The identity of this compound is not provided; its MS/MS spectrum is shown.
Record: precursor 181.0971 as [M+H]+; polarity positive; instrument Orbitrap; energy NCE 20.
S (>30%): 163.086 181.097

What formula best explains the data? C9H12N2O2. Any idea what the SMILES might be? Cn1nc(C(=O)O)c2c1CCCC2. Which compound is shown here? 1-METHYL-4,5,6,7-TETRAHYDRO-1H-INDAZOLE-3-CARBOXYLIC ACID.
